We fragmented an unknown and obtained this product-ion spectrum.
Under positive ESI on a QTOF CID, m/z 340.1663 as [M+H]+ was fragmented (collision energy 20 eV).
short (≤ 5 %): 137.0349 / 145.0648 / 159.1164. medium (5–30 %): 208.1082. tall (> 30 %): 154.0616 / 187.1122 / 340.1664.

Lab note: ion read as [M+H]+, so M = 340.1663 - 1.0073 = 339.1590 Da.
We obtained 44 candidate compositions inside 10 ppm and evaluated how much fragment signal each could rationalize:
C12H21N9OS +0.1 ppm, 100%
C16H22FN3O4 -1.2 ppm, 100%
C19H21N3O3 +2.2 ppm, 100%
C17H26NO4P -2.7 ppm, 100%
C18H26ClNO3 -3.2 ppm, 100%
Equal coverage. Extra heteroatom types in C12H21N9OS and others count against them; C19H21N3O3 stands (+2.2 ppm, RDBE 11).
Going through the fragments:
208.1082 C10H14N3O2+, loss of C9H8O
187.1122 C13H15O+, loss of C6H7N3O2
154.0616 C6H8N3O2+, loss of C13H14O
Candidate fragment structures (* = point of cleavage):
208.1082 *C(NC(=O)c1ccc(=O)n(C)n1)C(C)C
187.1122 *C(c1oc2ccccc2c1C)C(C)C
154.0616 *NC(=O)c1ccc(=O)n(C)n1
Everything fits Cc1c(C(NC(=O)c2ccc(=O)n(C)n2)C(C)C)oc2ccccc12, a C19H21N3O3 molecule.
